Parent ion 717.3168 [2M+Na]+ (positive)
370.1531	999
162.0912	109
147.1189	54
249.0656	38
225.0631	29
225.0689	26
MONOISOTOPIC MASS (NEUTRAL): 347.1634. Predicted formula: C21H21N3O2. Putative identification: N-cyclopentyl-N-methyl-4-oxo-3-phenyl-3,4-dihydrophthalazine-1-carboxamide. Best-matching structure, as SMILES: CN(C(=O)c1nn(-c2ccccc2)c(=O)c2ccccc12)C1CCCC1. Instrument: Bruker timsTOF Pro 2. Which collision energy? 60 eV. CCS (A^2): 266.4.
